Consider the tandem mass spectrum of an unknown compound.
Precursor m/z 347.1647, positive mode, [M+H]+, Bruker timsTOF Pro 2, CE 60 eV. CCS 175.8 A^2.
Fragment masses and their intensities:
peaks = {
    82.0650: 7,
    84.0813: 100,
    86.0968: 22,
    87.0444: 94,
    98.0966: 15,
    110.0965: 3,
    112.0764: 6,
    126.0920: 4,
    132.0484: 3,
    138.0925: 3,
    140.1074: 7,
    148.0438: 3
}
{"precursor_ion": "C15H27N2O5S+", "formula": "C15H26N2O5S", "smiles": "O=C(C1COCCO1)N1CCC(S(=O)(=O)N2CCCCC2)CC1"}
